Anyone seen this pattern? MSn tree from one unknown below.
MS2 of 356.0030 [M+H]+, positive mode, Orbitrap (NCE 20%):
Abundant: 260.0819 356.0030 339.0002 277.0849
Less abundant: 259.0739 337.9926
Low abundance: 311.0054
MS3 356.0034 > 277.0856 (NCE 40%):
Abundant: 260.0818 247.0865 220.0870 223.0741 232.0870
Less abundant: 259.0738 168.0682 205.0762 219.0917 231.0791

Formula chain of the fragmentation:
C16H11BrN3O2+ -(Br)-> C16H11N3O2+
1. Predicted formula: C16H10BrN3O2
2. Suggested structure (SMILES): O=Nc1c(-c2c(O)[nH]c3cc(Br)ccc23)[nH]c2ccccc12
